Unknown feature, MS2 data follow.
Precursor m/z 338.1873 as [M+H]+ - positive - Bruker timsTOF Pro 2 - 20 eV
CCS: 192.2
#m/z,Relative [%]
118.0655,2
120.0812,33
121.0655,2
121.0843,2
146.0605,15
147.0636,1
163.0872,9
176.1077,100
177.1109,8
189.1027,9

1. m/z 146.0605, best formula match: C9H8NO+
2. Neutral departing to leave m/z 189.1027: C9H11NO
3. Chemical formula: C20H23N3O2
4. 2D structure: CCC(=O)Nc1ccc(C(C)NC(=O)N2Cc3ccccc3C2)cc1
